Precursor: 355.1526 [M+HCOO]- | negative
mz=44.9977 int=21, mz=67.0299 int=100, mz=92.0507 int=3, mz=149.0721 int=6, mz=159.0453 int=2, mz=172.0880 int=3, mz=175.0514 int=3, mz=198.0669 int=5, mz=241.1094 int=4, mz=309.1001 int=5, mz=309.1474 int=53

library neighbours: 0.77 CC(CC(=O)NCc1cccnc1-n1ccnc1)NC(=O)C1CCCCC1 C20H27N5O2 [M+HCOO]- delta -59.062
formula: C16H18N6O
smiles: Cc1cc(NC(=O)Nc2ccc(Cn3ccnc3)cc2)nn1C
instrument: Orbitrap ID-X, MSn scans merged into one pseudo-MS2
collision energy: merged NCE 15/20/40/60
